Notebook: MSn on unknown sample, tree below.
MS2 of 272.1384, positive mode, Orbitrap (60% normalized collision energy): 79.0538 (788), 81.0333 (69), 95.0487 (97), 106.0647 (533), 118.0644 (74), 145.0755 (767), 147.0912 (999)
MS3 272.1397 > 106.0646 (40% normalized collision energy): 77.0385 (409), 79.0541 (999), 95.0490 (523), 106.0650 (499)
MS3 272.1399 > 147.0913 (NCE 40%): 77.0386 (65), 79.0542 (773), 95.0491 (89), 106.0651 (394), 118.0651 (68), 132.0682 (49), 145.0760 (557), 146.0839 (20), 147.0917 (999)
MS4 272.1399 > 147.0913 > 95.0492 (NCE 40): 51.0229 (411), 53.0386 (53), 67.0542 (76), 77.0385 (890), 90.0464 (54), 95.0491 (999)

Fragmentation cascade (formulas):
C15H18N3O2+ -(C8H10N2O2)-> C7H8N+
C15H18N3O2+ -(C6H7NO2)-> C9H11N2+
Question: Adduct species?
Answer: [M+H]+
Question: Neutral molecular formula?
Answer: C15H17N3O2
Question: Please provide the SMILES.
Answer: Cc1ncc2c(n1)CCCC2NC(=O)Cc1ccco1
